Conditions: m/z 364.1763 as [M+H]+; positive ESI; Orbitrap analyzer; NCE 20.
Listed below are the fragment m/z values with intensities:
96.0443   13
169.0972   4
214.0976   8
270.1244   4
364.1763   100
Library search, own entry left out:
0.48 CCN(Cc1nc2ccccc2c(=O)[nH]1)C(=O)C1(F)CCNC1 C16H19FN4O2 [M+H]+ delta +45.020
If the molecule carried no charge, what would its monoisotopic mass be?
363.1695
Suggest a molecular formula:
C20H21N5O2
Label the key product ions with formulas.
270.1244 C15H16N3O2+, 214.0976 C12H12N3O+
Inferred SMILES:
CC(C)(C)c1cc(C(=O)Nc2cccc(C(=O)Nc3ccncc3)c2)n[nH]1
